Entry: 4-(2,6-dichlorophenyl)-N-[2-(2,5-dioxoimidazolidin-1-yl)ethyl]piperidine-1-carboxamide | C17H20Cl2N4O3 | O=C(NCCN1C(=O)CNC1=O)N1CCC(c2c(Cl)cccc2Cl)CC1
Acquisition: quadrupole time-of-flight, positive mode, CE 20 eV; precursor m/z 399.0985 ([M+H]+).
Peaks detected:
m/z;Relative %;assignment
126.0679;2;C5H8N3O+
127.0514;4;C5H7N2O2+
158.9783;2;
170.0576;18;
178.0542;4;C11H11Cl+
213.0239;23;C11H11Cl2+
230.0504;97;C11H14Cl2N+
256.0300;100;C12H12Cl2NO+
399.0991;53;C17H21Cl2N4O3+
CCS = 195.5
